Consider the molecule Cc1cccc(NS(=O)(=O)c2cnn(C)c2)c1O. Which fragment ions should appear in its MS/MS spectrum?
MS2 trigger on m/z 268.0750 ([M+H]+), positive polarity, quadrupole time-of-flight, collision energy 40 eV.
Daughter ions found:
- MAJOR (above 30% of base peak): 83.061 [C4H7N2+], 94.066 [C6H8N+], 147.023 [C4H7N2O2S+], 82.053 [C4H6N2+], 122.061 [C7H8NO+], 123.068 [C7H9NO+]
- MODERATE (5-30%): 81.045 [C4H5N2+], 77.039 [C6H5+]
